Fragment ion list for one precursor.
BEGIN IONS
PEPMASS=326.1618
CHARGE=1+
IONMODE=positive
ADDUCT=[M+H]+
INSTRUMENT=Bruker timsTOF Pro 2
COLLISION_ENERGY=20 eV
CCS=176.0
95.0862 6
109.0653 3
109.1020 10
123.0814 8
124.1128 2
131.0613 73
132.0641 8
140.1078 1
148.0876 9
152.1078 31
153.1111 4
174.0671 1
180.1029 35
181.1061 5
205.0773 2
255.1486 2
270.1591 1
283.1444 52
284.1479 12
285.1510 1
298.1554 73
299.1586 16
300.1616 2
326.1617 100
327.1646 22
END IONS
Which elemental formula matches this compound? C17H19N5O2
Give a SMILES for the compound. O=C1CC2(CCCCC2)C(=O)N1Cc1nnnn1-c1ccccc1
